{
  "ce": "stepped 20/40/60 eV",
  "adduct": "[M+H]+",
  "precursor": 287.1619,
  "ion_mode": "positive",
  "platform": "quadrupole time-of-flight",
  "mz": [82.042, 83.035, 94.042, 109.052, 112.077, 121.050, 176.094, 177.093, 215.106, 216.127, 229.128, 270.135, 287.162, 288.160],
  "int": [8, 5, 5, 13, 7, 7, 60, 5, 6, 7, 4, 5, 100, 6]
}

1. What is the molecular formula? C14H18N6O
2. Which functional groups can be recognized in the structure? lactam, aniline nitrogen
3. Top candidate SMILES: CC1NC(=O)CCC1Nc1nccn2c(C3CC3)nnc12
